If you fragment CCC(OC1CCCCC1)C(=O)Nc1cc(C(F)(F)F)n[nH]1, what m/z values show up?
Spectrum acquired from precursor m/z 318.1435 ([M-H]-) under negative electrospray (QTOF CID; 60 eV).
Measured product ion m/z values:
81.002:5 82.011:33 95.051:4[C6H7O-] 97.066:2[C6H9O-] 100.001:3[C4F2N-] 102.016:11[C4H2F2N-] 120.006:2[C4HF3N-] 130.022:9[C4H2F2N3-] 149.020:10 150.028:100[C4H3F3N3-] 160.013:3[C5HF3N3-] 176.008:16[C5HF3N3O-] 220.034:3[C7H5F3N3O2-]
Collision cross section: 175.3
